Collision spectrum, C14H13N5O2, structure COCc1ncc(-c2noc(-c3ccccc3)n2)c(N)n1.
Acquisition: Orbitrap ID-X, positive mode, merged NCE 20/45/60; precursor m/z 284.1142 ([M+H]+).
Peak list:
high (>30%) | 284.1143 [C14H14N5O2+]	105.0334
mid (5-30%) | 270.0988 [C13H12N5O2+]	164.0568 [C6H6N5O+]	95.0493
low (<5%) | 77.0387 [C6H5+]
